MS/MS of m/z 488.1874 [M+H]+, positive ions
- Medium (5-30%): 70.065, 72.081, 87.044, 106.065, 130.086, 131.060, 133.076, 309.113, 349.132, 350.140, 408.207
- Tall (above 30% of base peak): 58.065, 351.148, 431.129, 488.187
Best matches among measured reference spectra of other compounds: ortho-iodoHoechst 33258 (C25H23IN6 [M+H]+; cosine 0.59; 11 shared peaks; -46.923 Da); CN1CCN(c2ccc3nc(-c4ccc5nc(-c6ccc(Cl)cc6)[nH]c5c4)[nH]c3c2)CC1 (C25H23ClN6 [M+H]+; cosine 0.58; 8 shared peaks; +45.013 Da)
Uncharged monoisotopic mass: 487.1790
Neutral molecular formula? C25H25N7O2S
For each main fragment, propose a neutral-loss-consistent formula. 431.129 C22H19N6O2S+, 408.207 C25H24N6+, 72.081 C4H10N+, 70.065 C4H8N+, 58.065 C3H8N+
Structure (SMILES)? CN1CCN(c2ccc3nc(-c4ccc5nc(-c6ccc(S(N)(=O)=O)cc6)[nH]c5c4)[nH]c3c2)CC1
MS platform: Orbitrap ID-X, MSn scans merged into one pseudo-MS2
Energy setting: NCE 20/40/60 merged
